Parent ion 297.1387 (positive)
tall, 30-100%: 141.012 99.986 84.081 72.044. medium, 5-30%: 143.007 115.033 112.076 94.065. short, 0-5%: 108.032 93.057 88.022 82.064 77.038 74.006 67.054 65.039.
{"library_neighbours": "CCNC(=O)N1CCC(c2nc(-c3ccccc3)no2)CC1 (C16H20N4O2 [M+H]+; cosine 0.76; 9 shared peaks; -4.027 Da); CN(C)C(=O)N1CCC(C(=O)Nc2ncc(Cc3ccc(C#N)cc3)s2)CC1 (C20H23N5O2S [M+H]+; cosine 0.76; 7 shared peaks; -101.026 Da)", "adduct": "[M+H]+", "formula": "C13H20N4O2S", "precursor_ion": "C13H21N4O2S+", "fragments": "141.012 C5H5N2OS+; 112.076 C6H10NO+; 94.065 C6H8N+; 84.081 C5H10N+; 72.044 C3H6NO+", "rdbe": "6", "smiles": "Cc1cc(NC(=O)C2CCN(C(=O)N(C)C)CC2)sn1", "instrument": "Bruker timsTOF Pro 2", "collision_energy": "60 eV", "ccs": "165.9"}
